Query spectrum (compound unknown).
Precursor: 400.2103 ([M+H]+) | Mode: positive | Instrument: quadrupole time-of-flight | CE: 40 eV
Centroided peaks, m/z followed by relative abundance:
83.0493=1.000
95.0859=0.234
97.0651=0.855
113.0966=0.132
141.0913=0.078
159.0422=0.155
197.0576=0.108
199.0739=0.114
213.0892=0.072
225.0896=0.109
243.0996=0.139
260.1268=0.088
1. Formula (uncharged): C21H28F3NO3
2. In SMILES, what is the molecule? CC(C(=O)NCC1(c2cccc(C(F)(F)F)c2)CCOCC1)C1CCOCC1
